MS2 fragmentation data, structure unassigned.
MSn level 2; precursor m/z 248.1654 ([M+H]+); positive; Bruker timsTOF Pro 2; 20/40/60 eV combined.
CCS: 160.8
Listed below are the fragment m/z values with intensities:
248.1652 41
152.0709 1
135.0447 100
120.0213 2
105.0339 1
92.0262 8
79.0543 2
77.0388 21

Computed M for [M+H]+: 248.1654 - 1.0073 = 247.1581
Considering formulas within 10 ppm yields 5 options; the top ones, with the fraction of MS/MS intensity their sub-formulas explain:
C8H21N7S +0.8 ppm, 85%
C12H22FNO3 -1.0 ppm, 75%
C15H21NO2 +3.6 ppm, 100%
C10H22ClN5 +7.1 ppm, 83%
C8H18FN7O +9.9 ppm, 8%
Record: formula C15H21NO2; mass accuracy +3.6 ppm; RDBE 6; chosen by fragment support.
Key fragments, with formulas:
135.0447 C8H7O2+, loss of C7H15N; methylenedioxybenzyl or methoxybenzoyl
92.0262 C6H4O+, loss of C9H18NO
77.0388 C6H5+, loss of C9H17NO2; phenyl
Observed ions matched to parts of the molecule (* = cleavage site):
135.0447 *C(=O)c1ccccc1OC
92.0262 *Oc1ccccc1*
77.0388 *c1ccccc1*
Confirmed: COc1ccccc1C(=O)NCC1CCCCC1 (C15H21NO2).
Closely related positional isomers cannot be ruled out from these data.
